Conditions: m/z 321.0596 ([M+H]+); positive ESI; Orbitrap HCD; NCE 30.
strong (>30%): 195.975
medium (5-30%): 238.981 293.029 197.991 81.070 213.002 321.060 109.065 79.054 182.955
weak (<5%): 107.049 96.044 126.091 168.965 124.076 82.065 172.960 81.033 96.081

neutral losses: C2H4 (ethylene) to 293.029
formula: C15H17BrN2O
smiles: CC(=NNC(=O)C1CC12CCC2)c1ccc(Br)cc1
